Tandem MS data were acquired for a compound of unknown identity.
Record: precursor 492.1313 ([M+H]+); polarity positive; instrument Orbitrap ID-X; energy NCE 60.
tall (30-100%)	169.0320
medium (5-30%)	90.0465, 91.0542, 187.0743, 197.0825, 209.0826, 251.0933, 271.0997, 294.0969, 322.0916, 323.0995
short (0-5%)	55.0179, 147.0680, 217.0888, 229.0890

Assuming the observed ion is [M+H]+, M is 492.1313 - 1.0073 = 491.1240 Da.
Taking C22H20F3N5O3S from the 202 candidates at 5 ppm (+0.3 ppm error, RDBE 14).
How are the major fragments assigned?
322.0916 C14H11F3N5O+, loss of C8H10O2S
251.0933 C14H11N4O+, loss of C8H10F3NO2S
209.0826 C12H9N4+, loss of C10H12F3NO3S
169.0320 C6H3F2N4+, loss of C16H18FNO3S
91.0542 C7H7+, loss of C15H14F3N5O3S; benzyl/tropylium
Substructures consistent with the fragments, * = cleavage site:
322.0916 *Nc1nc(Nc2ccc3c(c2)CCC(=O)N3)ncc1C(F)(F)F
91.0542 *Cc1cccc(*)c1
Chemical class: Quinolones and derivatives
Match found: C22H20F3N5O3S / CS(=O)(=O)c1cccc(CNc2nc(Nc3ccc4c(c3)CCC(=O)N4)ncc2C(F)(F)F)c1
